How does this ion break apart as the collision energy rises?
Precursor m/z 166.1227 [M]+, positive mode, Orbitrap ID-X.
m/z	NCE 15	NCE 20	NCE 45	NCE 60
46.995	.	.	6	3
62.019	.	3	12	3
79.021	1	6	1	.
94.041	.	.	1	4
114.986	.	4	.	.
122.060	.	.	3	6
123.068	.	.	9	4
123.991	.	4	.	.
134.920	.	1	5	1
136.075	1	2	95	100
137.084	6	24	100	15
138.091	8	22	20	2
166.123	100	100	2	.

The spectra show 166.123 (C10H16NO+) as the strongest signal at low energy, with 136.075 (C8H10NO+) taking its place at high energy.
Fragment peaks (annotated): 138.091 C8H12NO+; 137.084 C8H11NO+; 136.075 C8H10NO+
Identify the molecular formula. C10H16NO+
Chemical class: Benzenoids > Benzene and substituted derivatives > Aniline and substituted anilines
Identify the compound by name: edrophonium
Structure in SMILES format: CC[N+](C)(C)c1cccc(O)c1
